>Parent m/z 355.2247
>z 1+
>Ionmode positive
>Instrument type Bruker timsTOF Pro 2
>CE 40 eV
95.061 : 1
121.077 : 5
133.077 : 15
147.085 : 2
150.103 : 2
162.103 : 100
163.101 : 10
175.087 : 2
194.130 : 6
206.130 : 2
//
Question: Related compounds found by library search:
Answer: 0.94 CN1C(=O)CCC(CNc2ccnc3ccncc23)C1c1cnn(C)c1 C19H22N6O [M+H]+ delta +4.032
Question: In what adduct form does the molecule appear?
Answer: [M+H]+
Question: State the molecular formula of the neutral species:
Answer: C19H26N6O
Question: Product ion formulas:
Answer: 163.101 C10H13NO+; 162.103 C9H12N3+; 133.077 C8H9N2+
Question: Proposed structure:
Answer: Cc1cc(NCC2CCC(=O)N(C)C2c2cnn(C)c2)nc(C2CC2)n1
